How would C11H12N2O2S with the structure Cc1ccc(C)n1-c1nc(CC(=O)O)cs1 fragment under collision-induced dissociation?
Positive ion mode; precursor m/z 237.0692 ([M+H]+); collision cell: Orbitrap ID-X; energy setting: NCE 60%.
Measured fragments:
30-100%: 44.9791; 70.9947; 121.0758
5-30%: 94.0648 [C6H8N+]; 119.0601; 120.0680; 131.0728; 147.0915; 149.0292; 191.0638 [C10H11N2S+]
0-5%: 106.0648; 120.0805; 130.0650; 150.0370; 157.0759; 164.0528
